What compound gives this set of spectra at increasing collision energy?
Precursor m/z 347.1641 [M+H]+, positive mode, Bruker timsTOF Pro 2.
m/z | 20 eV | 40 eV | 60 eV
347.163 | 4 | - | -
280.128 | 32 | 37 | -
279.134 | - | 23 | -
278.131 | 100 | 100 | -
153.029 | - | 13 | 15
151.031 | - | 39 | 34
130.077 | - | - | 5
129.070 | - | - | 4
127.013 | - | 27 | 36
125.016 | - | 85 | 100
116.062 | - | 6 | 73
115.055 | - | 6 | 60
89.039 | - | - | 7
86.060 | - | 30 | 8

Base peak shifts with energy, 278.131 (C16H21ClNO+) first, then 125.016 (C7H6Cl+) at the top of the ramp.
MS2 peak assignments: 278.131 C16H21ClNO+; 151.031 C9H8Cl+; 125.016 C7H6Cl+; 116.062 C9H8+; 115.055 C9H7+; 86.060 C4H8NO+. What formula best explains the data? C18H23ClN4O. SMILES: O=C(CCCn1cncn1)N1CCCCCC1c1ccc(Cl)cc1. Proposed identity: 1-[2-(4-chlorophenyl)azepan-1-yl]-4-(1H-1,2,4-triazol-1-yl)butan-1-one.
